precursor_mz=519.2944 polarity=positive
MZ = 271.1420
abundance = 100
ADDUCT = [2M+Na]+
FORMULA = C14H20N2O2
INSTRUMENT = Bruker timsTOF Pro 2
COLLISION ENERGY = 60 eV
CCS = 229.9
